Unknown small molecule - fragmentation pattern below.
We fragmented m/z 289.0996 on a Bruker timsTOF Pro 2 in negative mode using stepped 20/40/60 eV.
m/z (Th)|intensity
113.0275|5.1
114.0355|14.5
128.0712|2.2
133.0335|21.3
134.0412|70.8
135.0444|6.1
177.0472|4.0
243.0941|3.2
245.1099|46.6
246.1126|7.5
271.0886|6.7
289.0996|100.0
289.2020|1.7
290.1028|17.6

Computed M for [M-H]-: 289.0996 + 1.0073 = 290.1069
Mass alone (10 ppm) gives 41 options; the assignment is C15H15FN2O3, error +0.7 ppm, RDBE 9.
Breaking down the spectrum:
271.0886 C15H12FN2O2-, loss of water (H2O)
245.1099 C14H14FN2O-, loss of carbon dioxide (CO2)
243.0941 C14H12FN2O-, loss of formic acid (or H2O + CO) (CH2O2)
177.0472 C9H6FN2O-, loss of C6H8O2
134.0412 C8H5FN-, loss of C7H9NO3
133.0335 C8H4FN-, loss of C7H10NO3
114.0355 C8H4N-, loss of C7H10FNO3
113.0275 C8H3N-, loss of C7H11FNO3
Formula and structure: C15H15FN2O3; O=C(O)C1CCN(C(=O)c2cc3c(F)cccc3[nH]2)CC1
